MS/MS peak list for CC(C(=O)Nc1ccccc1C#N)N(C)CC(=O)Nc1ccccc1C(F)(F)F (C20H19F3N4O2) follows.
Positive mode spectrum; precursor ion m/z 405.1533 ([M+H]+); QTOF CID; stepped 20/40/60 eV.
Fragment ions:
70.065;13 C4H8N+ | 90.071;5 | 131.061;9 | 168.063;5 | 188.069;6 | 199.087;4 | 216.114;27 | 259.106;100 C12H14F3N2O+ | 405.154;7 C20H20F3N4O2+
Ion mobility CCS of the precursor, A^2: 189.3
